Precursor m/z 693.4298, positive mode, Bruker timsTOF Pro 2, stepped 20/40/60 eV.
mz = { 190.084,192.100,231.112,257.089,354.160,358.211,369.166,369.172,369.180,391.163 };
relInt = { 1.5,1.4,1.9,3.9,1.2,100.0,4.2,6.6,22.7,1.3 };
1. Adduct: [2M+Na]+
2. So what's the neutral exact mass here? 335.2209
3. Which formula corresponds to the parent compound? C18H29N3O3
4. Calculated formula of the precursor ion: C36H58N6NaO6+
5. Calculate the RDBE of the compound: 6
6. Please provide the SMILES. CCC(NC(=O)NCc1cccc(OCC(=O)N(C)C)c1)C(C)C
7. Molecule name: N,N-dimethyl-2-[3-({[(2-methylpentan-3-yl)carbamoyl]amino}methyl)phenoxy]acetamide
